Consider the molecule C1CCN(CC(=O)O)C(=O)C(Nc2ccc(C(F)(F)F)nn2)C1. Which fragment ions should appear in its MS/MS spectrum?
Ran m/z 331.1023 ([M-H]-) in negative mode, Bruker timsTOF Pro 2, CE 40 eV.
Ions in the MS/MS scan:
Peak m/z   abundance  ion
--------------------------------
162.0288   100.0      C5H3F3N3-
175.0117   8.3
188.0832   17.3       C10H10N3O-
201.0147   42.4
215.0311   17.4
219.0935   8.3
259.1177   42.6       C11H14F3N4-
287.1122   15.8       C12H14F3N4O-
Ion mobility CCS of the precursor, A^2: 183.3
